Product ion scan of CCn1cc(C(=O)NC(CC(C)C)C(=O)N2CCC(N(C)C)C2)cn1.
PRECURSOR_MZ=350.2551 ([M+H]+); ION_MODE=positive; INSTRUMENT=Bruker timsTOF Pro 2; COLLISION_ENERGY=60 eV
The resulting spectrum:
+++ (>30%) at m/z 95.0245 [C4H3N2O+], 123.0560 [C6H7N2O+].
++ (5-30%) at m/z 87.0924 [C4H11N2+].
+ (<5%) at m/z 115.1238 [C6H15N2+].
Ion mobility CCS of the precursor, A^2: 190.2
